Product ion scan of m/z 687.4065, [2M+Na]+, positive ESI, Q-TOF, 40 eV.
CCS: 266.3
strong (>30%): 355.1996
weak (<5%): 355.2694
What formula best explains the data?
C19H28N2O3
Label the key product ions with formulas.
355.1996 C19H28N2NaO3+
